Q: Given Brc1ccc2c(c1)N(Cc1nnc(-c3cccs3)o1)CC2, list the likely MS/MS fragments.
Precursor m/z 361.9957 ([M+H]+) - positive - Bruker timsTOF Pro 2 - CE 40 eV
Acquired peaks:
130.066=16;131.072=10;209.992=100
